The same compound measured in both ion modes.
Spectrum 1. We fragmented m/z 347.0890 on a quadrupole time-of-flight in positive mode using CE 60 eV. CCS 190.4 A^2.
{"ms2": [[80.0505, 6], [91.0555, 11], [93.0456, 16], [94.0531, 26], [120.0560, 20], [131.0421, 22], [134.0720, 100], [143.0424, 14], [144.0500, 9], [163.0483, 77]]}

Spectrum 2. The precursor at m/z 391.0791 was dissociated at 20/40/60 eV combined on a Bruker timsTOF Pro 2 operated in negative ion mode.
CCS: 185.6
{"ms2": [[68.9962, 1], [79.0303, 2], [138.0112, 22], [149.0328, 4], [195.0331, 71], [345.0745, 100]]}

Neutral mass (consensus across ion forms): 346.0817 from 347.0890 as [M+H]+; 346.0809 from 391.0791 as [M+HCOO]-
Predicted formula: C14H14ClF3N4O. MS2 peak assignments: from the [M+H]+ precursor, 163.0483 C6H6F3N2+; 94.0531 C5H6N2+. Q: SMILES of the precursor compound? c1(C(=O)NC)ccc(Cl)c(NCc2cc(C(F)(F)F)nn2C)c1.
